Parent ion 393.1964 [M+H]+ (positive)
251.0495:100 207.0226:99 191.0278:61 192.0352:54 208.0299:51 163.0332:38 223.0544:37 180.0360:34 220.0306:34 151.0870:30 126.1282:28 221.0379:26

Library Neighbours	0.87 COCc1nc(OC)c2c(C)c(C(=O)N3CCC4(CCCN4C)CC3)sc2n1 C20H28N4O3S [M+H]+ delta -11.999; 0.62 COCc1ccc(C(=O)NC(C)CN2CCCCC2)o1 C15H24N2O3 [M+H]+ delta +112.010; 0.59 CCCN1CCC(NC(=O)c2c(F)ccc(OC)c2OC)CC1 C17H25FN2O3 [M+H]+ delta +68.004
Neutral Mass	392.1882
Formula	C19H28N4O3S
Precursor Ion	C19H29N4O3S+
Fragments	208.0299 C9H8N2O2S+; 192.0352 C9H8N2OS+; 191.0278 C9H7N2OS+; 180.0360 C8H8N2OS+; 163.0332 C8H7N2S+
Smiles	C1CC(CCNC(=O)c2sc3nc(COC)nc(OC)c3c2C)CCN1C
Instrument	Bruker timsTOF Pro 2
Collision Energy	60 eV
Ccs	198.5
